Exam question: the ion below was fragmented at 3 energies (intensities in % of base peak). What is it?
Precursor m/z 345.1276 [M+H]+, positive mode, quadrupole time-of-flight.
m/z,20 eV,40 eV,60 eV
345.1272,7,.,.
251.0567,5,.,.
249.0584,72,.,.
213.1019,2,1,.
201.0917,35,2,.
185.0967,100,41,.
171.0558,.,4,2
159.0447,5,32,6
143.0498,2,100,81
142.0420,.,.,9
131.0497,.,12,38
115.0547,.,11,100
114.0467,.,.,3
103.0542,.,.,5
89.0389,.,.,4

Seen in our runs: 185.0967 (C13H13O+) tops the low-energy scan, 115.0547 (C9H7+) tops the high-energy scan.
- Assigned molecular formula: C18H20N2O3S
- Structure, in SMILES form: CCCOc1ccc2cc(S(=O)(=O)n3nc(C)cc3C)ccc2c1
